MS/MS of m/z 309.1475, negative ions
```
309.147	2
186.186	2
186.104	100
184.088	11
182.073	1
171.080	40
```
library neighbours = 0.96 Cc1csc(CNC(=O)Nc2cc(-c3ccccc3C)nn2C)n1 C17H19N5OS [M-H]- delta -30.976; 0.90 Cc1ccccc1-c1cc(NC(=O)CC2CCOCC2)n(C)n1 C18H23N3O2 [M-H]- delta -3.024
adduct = [M-H]-
formula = C16H18N6O
fragments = 186.104 C11H12N3-, 184.088 C11H10N3-
smiles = Cc1ccccc1-c1cc(NC(=O)Nc2cnn(C)c2)n(C)n1
instrument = Bruker timsTOF Pro 2
collision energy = stepped 20/40/60 eV
ccs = 183.9
